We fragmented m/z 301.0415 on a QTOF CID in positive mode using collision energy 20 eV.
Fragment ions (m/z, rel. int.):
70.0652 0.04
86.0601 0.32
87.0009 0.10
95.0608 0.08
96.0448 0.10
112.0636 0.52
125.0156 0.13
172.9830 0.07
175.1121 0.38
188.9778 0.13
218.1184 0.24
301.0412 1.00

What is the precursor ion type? [M+H]+
For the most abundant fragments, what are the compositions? 188.9778 C7H6ClO2S+, 172.9830 C7H6ClOS+, 125.0156 C7H6Cl+, 112.0636 C5H8N2O+, 96.0448 C5H6NO+, 95.0608 C5H7N2+, 70.0652 C4H8N+
Chemical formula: C12H13ClN2O3S
Determine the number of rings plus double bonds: 7
Which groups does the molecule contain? aniline nitrogen; sulfonamide; benzene ring; aryl chloride
2D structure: Cc1ccc(S(=O)(=O)Nc2onc(C)c2C)cc1Cl
